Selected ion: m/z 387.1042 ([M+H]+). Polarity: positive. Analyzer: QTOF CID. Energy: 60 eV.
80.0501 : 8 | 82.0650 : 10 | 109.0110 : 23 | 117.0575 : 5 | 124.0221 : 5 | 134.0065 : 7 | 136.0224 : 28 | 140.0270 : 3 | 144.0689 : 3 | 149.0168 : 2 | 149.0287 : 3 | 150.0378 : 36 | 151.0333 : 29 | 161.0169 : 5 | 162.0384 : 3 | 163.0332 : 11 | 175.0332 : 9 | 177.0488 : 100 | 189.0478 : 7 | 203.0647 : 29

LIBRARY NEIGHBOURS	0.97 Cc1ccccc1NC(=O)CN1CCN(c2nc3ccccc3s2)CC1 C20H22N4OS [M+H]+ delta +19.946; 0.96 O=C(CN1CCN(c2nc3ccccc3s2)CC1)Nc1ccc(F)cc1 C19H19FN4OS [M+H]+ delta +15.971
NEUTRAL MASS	386.0968
CANDIDATE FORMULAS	C19H19ClN4OS (+0.3 ppm), C10H20F5N4O2PS (+1.2 ppm), C16H16F6O4 (+4.3 ppm), C12H18N8O3S2 (+6.7 ppm), C17H18F3N2O3P (-9.8 ppm); 175 CHNOPSFCl formulas within 10 ppm
FORMULA	C19H19ClN4OS
PRECURSOR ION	C19H20ClN4OS+
FRAGMENTS	177.0488 C9H9N2S+; 151.0333 C7H7N2S+; 136.0224 C7H6NS+
GROUPS	amide; tertiary amine; benzene ring; piperazine; thiazole; aryl chloride
SMILES	O=C(CN1CCN(c2nc3ccccc3s2)CC1)Nc1ccccc1Cl
